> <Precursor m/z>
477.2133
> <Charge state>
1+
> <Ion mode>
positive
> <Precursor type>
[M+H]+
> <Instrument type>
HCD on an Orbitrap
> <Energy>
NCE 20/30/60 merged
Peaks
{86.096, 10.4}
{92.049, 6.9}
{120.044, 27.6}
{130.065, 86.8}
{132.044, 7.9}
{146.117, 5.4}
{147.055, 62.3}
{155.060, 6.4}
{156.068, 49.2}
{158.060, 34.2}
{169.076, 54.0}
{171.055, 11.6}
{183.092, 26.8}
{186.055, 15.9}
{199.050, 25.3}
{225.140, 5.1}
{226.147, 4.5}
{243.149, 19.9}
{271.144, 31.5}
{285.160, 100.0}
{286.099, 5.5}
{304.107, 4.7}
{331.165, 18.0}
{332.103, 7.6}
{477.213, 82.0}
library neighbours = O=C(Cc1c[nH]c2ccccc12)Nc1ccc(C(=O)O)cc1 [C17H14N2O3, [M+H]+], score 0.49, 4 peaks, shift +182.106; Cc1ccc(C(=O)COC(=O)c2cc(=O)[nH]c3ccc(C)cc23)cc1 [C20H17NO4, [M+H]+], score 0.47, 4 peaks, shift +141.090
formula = C26H28N4O5
precursor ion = C26H29N4O5+
class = Organic acids and derivatives > Carboxylic acids and derivatives > Amino acids, peptides, and analogues
groups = ester, lactam, alcohol, methoxy, secondary amine, benzene ring, pyrimidine
smiles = COC(=O)C(CC1(O)c2ccccc2N2C(=O)C(CC(C)C)NC21)n1cnc2ccccc2c1=O
